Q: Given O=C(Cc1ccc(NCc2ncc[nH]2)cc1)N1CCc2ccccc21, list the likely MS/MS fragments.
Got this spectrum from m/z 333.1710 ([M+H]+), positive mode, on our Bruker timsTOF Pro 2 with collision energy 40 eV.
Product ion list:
1) 81.0454, 12 <C4H5N2+>
2) 106.0658, 100 <C7H8N+>
3) 118.0659, 5 <C8H8N+>
4) 120.0811, 67 <C8H10N+>
5) 186.1029, 9 <C11H12N3+>
6) 253.1343, 15 <C16H17N2O+>
